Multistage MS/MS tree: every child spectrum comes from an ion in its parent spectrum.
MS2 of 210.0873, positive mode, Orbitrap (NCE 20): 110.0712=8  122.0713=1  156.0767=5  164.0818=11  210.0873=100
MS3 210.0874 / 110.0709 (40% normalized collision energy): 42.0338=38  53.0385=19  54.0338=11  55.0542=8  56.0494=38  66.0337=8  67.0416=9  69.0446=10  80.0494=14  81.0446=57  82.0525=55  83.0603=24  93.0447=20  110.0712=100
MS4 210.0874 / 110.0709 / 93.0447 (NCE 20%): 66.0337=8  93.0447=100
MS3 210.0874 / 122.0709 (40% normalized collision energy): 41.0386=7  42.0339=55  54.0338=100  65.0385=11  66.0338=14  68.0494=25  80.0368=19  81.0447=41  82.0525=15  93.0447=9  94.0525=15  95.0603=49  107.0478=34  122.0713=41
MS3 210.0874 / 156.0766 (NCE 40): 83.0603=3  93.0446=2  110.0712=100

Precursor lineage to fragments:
C9H12N3O3+, minus C4H4O3 gives C5H8N3+, minus H3N gives C5H5N2+
C9H12N3O3+, minus C3H4O3 gives C6H8N3+
C9H12N3O3+, minus C3H2O gives C6H10N3O2+
1. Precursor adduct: [M+H]+
2. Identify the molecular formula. C9H11N3O3
3. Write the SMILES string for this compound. Cc1cc2n(n1)CCC(=O)N2CC(=O)O
